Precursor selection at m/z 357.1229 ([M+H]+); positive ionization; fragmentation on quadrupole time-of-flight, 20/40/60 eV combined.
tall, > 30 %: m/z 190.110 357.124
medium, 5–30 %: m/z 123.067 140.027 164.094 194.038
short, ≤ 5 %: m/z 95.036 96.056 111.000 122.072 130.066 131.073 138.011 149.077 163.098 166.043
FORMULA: C17H17ClN6O
RDBE: 12
GROUPS: lactam; benzene ring; pyrimidine; aryl chloride
SMILES: CCc1cc(NC2CCN(c3cccc(Cl)c3)C2=O)n2ncnc2n1
